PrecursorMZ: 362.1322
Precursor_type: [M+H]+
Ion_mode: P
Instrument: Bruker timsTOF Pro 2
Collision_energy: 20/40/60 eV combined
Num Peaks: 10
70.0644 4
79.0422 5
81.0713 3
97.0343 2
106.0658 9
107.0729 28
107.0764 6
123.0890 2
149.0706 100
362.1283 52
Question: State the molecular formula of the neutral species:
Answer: C18H17F2N3O3
Question: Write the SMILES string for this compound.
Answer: Cc1cnccc1CNC(=O)N1CC2Oc3c(F)ccc(F)c3OC2C1
